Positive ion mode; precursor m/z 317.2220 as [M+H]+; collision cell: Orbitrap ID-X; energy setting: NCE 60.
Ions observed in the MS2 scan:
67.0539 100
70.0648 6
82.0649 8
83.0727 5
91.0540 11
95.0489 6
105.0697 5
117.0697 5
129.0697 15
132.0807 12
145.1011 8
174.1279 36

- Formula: C19H28N2O2
- Connectivity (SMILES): COC1CCCC1C(=O)N1CCC(CN)(c2ccccc2)CC1
